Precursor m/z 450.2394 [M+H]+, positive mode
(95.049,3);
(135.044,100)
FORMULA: C26H31N3O4
FRAGMENTS: 135.044 C8H7O2+
DIAGNOSTIC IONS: 135.044 = methylenedioxybenzyl or methoxybenzoyl
NAME: N-[2-(2-METHOXYBENZOYL)-3-(PIPERIDINE-1-CARBONYL)-1,2,3,4-TETRAHYDROISOQUINOLIN-7-YL]PROPANAMIDE
SMILES: CCC(=O)Nc1ccc2c(c1)CN(C(=O)c1ccccc1OC)C(C(=O)N1CCCCC1)C2
INSTRUMENT: Orbitrap ID-X
COLLISION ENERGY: 60% (normalized)
